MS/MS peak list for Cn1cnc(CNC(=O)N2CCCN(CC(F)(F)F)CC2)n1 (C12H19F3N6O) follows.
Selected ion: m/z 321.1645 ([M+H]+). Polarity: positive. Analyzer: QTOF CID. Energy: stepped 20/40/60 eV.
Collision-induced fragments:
183.111[100] [C7H14F3N2+]  96.056[31]  139.062[26] [C5H7N4O+]  181.059[20] [C6H8F3N2O+]  321.165[6] [C12H20F3N6O+]  126.053[6] [C4H7F3N+]  209.090[5] [C8H12F3N2O+]  112.037[5] [C3H5F3N+]
